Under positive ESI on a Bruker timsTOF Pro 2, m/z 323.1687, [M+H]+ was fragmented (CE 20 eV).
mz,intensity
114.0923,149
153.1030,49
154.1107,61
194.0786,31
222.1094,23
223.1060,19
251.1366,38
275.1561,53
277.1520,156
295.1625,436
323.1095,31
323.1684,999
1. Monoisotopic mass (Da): 322.1605
2. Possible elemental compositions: C15H27FO4S (0.0 ppm), C16H20F2N4O (+2.8 ppm), C10H22N6O6 (+4.2 ppm), C16H28F2S2 (+4.3 ppm), C10H23ClN8O2 (-5.7 ppm); 29 CHNOPSFCl formulas within 10 ppm
3. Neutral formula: C16H20F2N4O
4. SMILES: FC(F)(Cn1cc(CN2CCC(O)CC2)nn1)c1ccccc1
